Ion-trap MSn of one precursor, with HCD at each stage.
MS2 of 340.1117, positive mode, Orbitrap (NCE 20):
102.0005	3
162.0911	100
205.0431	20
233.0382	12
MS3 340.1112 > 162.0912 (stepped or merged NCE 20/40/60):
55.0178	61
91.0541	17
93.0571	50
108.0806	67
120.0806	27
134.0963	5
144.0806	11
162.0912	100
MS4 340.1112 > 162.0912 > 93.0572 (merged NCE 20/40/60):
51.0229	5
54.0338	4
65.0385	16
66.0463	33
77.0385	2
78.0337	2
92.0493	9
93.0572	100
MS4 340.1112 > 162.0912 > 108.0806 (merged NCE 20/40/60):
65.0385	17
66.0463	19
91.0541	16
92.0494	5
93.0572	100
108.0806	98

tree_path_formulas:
C18H18N3O2S+ -(C8H6N2OS)-> C10H12NO+ -(C4H5O)-> C6H7N+
C18H18N3O2S+ -(C8H6N2OS)-> C10H12NO+ -(C3H2O)-> C7H10N+
Determine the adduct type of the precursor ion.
[M+H]+
Top-ranked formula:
C18H17N3O2S
Q: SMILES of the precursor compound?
Cc1ccccc1NC(=O)CCSc1nnc(-c2ccccc2)o1
Compound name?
N-(2-methylphenyl)-3-[(5-phenyl-1,3,4-oxadiazol-2-yl)sulfanyl]propanamide
